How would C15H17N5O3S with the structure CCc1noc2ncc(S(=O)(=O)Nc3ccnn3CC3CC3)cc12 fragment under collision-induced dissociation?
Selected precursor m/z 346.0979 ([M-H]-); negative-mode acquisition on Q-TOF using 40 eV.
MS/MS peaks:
dominant, above 30% of base peak: 89.0153 [C5HN2-] / 118.0180 / 143.0256 / 147.0567 [C8H7N2O-] / 198.0422 | intermediate, 5-30%: 120.0462 / 129.0329 / 136.0885 [C7H10N3-] / 157.0279 / 171.0316 / 181.9794 / 211.0185 [C8H7N2O3S-] / 237.0792 / 253.0978 / 346.0989 [C15H16N5O3S-] | minor, below 5%: 317.0589 [C13H11N5O3S-]
